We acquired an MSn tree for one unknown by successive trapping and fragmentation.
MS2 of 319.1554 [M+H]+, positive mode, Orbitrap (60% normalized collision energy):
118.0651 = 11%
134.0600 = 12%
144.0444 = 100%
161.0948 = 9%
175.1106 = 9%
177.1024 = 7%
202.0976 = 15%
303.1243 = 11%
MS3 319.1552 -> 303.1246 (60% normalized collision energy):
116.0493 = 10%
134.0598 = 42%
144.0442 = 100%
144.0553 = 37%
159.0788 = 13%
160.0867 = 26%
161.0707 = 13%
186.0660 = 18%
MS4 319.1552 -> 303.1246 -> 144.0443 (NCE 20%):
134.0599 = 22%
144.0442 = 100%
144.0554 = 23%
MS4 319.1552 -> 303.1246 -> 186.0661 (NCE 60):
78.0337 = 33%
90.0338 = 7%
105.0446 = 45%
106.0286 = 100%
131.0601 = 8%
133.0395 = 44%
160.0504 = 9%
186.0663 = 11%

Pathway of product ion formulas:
C19H19N4O+ -(CH4)-> C18H15N4O+ -(C9H9N3)-> C9H6NO+
C19H19N4O+ -(CH4)-> C18H15N4O+ -(C8H7N)-> C10H8N3O+
Question: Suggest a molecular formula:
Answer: C19H18N4O
Question: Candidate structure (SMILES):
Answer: c12ccc(NC(=O)c3cccc4[nH]ccc34)cc1[nH]c(C(C)C)n2
Question: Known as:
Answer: EiM08-38465
